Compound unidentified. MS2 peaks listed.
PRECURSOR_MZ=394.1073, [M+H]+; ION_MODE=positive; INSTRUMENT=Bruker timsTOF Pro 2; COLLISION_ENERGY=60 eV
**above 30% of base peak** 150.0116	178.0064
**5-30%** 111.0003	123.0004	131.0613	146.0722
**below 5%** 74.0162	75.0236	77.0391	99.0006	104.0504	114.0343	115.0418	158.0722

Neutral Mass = 393.0993
Precursor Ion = C20H17ClN5O2+
Fragments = 178.0064 C9H5ClNO+; 150.0116 C8H5ClN+; 111.0003 C6H4Cl+
Diagnostic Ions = 77.0391 = phenyl
Formula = C20H16ClN5O2
Rdbe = 15
Groups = amide, benzene ring, aryl chloride
Name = 3-(2-chlorophenyl)-5-methyl-N-[(4-phenyl-4H-1,2,4-triazol-3-yl)methyl]-1,2-oxazole-4-carboxamide
Smiles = Cc1onc(-c2ccccc2Cl)c1C(=O)NCc1nncn1-c1ccccc1
